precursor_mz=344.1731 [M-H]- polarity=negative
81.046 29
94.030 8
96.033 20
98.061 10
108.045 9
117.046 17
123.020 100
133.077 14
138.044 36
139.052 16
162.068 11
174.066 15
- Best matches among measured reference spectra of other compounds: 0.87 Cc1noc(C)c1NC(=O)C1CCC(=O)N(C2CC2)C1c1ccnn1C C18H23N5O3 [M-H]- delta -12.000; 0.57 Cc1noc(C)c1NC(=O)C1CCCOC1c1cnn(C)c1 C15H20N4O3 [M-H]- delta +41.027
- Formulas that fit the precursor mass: C17H23N5O3 (+0.8 ppm), C17H31NO2S2 (+2.2 ppm), C13H29ClFN3O4 (-7.8 ppm); 37 CHNOPSFCl formulas within 10 ppm
- What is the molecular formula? C17H23N5O3
- Which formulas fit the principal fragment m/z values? 174.066 C9H8N3O-, 139.052 C6H7N2O2-, 123.020 C5H3N2O2-, 117.046 C7H5N2-, 81.046 C4H5N2-
- Any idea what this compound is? (2S,3S)-N-(3,5-dimethyl-1,2-oxazol-4-yl)-1-ethyl-2-(1-methyl-1H-pyrazol-5-yl)-6-oxopiperidine-3-carboxamide
- What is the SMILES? Cn1nccc1C1C(C(=O)Nc2c(C)noc2C)CCC(=O)N1CC
- Instrument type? Bruker timsTOF Pro 2
- CE: 60 eV
- CCS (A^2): 181.4
